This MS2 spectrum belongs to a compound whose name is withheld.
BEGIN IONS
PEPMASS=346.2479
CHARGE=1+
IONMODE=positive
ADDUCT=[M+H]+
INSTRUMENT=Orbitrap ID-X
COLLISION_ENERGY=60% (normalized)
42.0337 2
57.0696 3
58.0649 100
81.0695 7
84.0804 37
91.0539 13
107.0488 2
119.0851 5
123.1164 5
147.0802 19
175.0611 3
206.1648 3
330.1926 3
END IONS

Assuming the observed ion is [M+H]+, M is 346.2479 - 1.0073 = 345.2406 Da.
Candidates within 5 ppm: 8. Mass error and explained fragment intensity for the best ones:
C15H32ClN7 -0.4 ppm, 88%
C13H28FN9O +1.6 ppm, 88%
C20H31N3O2 -2.9 ppm, 97%
C16H27N9 +4.9 ppm, 87%
Looks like C20H31N3O2 is the answer: fragments fit, -2.9 ppm, RDBE 7.
What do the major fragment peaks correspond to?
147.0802 C10H11O+, loss of C10H21N3O
91.0539 C7H7+, loss of C13H25N3O2; benzyl/tropylium
84.0804 C5H10N+, loss of C15H22N2O2; tetrahydropyridinium (piperidine type)
81.0695 C6H9+, loss of C14H23N3O2
58.0649 C3H8N+, loss of C17H24N2O2
Substructures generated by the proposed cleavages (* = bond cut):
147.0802 *C1CCCOc2ccccc21
This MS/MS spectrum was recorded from CC1(C)CC(NC(=O)NC2CCCOc3ccccc32)CC(C)(C)N1, which has the formula C20H31N3O2.
